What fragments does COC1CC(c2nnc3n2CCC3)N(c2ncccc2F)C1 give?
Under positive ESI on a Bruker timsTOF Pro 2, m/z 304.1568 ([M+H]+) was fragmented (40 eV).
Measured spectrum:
Strong (30-100%): 163.067 [C9H8FN2+]
Medium (5-30%): 195.093 [C10H12FN2O+],110.071 [C5H8N3+]
Weak (0-5%): 136.056 [C8H7FN+]
Collision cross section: 166.4
